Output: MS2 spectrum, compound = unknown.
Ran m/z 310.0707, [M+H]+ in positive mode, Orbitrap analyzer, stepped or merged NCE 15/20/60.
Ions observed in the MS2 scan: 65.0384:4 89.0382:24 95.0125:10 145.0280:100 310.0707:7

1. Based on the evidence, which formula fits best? C17H11NO5
2. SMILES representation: O=C(OCc1cc(-c2ccco2)on1)c1cc2ccccc2o1
